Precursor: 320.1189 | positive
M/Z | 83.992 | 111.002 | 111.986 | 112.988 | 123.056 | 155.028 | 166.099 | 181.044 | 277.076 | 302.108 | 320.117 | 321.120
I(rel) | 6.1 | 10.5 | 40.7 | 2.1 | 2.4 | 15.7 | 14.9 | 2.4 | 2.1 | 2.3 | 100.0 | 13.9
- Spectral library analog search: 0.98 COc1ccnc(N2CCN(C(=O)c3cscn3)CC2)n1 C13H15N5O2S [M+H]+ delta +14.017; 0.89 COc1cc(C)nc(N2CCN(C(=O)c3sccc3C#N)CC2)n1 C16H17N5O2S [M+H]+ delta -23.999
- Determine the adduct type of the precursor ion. [M+H]+
- Candidate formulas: C11H24ClFNO4P (+0.2 ppm), C14H17N5O2S (+4.2 ppm), C10H21Cl2F2N5 (-8.1 ppm); 54 CHNOPSFCl formulas within 10 ppm
- Anyone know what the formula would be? C14H17N5O2S
- What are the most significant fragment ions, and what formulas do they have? 166.099 C8H12N3O+, 155.028 C6H7N2OS+, 111.986 C4H2NOS+
- Identify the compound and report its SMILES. COc1cc(C)nc(N2CCN(C(=O)c3cscn3)CC2)n1
- Which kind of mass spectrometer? Bruker timsTOF Pro 2
- CE: 20/40/60 eV combined
- Collision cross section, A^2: 170.3
